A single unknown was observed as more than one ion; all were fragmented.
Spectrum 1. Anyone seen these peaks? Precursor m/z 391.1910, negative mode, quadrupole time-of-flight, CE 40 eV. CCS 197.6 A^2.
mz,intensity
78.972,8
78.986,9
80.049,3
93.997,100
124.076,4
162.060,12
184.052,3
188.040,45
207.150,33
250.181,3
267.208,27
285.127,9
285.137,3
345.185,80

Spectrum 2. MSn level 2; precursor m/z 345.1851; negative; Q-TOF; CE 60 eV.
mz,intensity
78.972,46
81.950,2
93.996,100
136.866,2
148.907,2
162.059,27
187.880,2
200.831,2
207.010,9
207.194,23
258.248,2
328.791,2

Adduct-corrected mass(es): 346.1928 from 391.1910 as [M+HCOO]-, 346.1924 from 345.1851 as [M-H]-.
{"formula": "C16H30N2O4S", "fragments": "from the [M+HCOO]- precursor, 345.185 C16H29N2O4S-; 267.208 C15H27N2O2-; 207.150 C12H19N2O-; 188.040 C7H10NO3S-; 93.997 CH4NO2S-", "smiles": "CC(C)OC1CC(NC(=O)C2CCN(S(C)(=O)=O)CC2)C1(C)C"}
